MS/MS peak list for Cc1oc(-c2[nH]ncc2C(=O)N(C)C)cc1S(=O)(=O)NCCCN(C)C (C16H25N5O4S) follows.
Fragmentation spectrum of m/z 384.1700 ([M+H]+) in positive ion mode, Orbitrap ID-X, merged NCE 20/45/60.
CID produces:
(384.170 100%); (234.087 11%); (218.092 10%); (175.050 12%); (164.082 12%); (147.055 8%); (86.096 13%); (58.065 59%)
